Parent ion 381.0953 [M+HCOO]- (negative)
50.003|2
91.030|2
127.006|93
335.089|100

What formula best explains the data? C13H16ClF3N4O. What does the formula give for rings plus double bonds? 6. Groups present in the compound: tertiary amine, urea, pyridine, pyrrolidine, trifluoromethyl, aryl chloride. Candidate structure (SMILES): O=C(NCC1CCN(CC(F)(F)F)C1)Nc1cncc(Cl)c1. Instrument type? Orbitrap ID-X. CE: stepped or merged NCE 15/20/60.
